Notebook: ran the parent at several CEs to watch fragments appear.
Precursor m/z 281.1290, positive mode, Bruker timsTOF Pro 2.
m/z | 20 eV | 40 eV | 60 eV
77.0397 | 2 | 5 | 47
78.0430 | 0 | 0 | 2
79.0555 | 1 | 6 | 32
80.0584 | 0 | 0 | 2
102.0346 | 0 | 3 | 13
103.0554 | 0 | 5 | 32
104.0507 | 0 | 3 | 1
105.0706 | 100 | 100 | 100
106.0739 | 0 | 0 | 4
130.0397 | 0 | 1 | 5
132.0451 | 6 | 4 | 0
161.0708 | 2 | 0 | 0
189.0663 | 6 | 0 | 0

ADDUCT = [M+H]+
FRAGMENTS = 105.0706 C8H9+, 103.0554 C8H7+, 102.0346 C7H4N+, 79.0555 C6H7+, 77.0397 C6H5+
FORMULA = C17H16N2O2
SMILES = Cc1ccccc1CNC(=O)COc1ccc(C#N)cc1
